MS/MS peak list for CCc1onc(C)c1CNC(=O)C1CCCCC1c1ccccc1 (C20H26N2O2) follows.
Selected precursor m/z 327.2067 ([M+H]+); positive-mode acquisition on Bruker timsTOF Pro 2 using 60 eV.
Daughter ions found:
strong (>30%): 91.0547 [C7H7+]
medium (5-30%): 117.0707 [C9H9+] 81.0700 [C6H9+] 81.0576 [C5H7N+] 80.0496 [C5H6N+] 79.0542 [C6H7+] 68.0496 [C4H6N+]
weak (<5%): 115.0546 [C9H7+] 112.0760 [C6H10NO+] 96.0812 [C6H10N+] 77.0387 [C6H5+] 65.0388 [C5H5+]
